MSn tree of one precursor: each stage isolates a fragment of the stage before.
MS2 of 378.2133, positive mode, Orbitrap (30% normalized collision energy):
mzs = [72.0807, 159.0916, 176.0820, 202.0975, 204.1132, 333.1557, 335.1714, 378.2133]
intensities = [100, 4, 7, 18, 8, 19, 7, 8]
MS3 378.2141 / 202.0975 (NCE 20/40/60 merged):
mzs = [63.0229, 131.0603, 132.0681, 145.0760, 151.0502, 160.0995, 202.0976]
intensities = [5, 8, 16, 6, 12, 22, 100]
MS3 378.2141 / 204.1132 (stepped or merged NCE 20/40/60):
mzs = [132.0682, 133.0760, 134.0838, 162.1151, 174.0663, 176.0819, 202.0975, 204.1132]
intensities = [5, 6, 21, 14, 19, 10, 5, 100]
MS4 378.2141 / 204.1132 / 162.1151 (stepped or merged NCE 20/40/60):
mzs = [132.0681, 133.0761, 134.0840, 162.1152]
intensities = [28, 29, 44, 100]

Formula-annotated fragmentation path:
C18H28N5O4+, minus C7H16N2O3 gives C11H12N3O+
C18H28N5O4+, minus C7H14N2O3 gives C11H14N3O+, minus CNO gives C10H14N2+
adduct: [M+H]+
formula: C18H27N5O4
smiles: COC(=O)C1CN(C(=O)NCc2ccnc(N3CCN(C)CC3)c2)CCO1
